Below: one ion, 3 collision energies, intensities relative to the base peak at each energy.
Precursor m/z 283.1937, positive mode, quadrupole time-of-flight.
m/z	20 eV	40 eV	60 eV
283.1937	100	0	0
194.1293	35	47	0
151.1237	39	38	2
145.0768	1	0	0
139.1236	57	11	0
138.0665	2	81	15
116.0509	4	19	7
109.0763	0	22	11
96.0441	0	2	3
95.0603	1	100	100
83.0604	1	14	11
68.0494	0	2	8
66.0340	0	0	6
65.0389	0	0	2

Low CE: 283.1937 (C14H24FN4O+) most intense. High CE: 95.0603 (C5H7N2+) most intense.
1. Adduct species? [M+H]+
2. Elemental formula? C14H23FN4O
3. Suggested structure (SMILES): CCCCn1cc(CNC(=O)N2CCC(F)C2)c(C)n1
